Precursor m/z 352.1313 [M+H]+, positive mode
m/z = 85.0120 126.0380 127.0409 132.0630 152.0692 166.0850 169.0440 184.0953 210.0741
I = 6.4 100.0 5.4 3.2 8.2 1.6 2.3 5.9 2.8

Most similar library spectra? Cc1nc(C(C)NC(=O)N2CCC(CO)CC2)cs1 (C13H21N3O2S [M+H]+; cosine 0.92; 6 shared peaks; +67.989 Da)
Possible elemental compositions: C14H20F3N3O2S (+3.4 ppm), C16H27ClFNS2 (-4.9 ppm), C11H19ClFN7O3 (+5.2 ppm), C20H18FN3S (+9.9 ppm); 75 CHNOPSFCl formulas within 10 ppm
What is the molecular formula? C14H20F3N3O2S
Anyone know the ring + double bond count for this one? 5
Tentative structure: COC1(C(F)(F)F)CCN(C(=O)NC(C)c2csc(C)n2)CC1
Instrument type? Bruker timsTOF Pro 2
Collision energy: 40 eV
CCS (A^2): 178.2
